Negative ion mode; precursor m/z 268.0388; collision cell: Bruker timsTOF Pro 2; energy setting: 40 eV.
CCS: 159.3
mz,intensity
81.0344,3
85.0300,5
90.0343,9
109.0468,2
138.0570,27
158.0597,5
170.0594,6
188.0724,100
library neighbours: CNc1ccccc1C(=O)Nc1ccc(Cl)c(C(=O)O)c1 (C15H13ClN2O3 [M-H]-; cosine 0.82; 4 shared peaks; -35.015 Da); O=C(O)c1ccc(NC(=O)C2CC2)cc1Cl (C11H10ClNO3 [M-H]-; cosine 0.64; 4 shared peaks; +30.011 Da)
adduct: [M-H]-
candidate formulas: C12H12ClNO4 (+2.2 ppm), C10H11N3O4S (-3.5 ppm), C13H13ClFNS (+7.2 ppm), C12H13Cl2N3 (-9.6 ppm); 35 CHNOPSFCl formulas within 10 ppm
formula: C12H12ClNO4
smiles: O=C(O)c1cc(NC(=O)C2CCOC2)ccc1Cl
name: 2-chloro-5-(oxolane-3-amido)benzoic acid
